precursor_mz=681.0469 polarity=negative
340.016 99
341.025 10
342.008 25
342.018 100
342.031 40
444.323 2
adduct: [2M-H]-
neutral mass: 341.0263
formula: C14H16BrNO4
fragments: 340.016 C14H15BrNO4-
instrument: Bruker timsTOF Pro 2
collision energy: 40 eV
ccs: 227.7
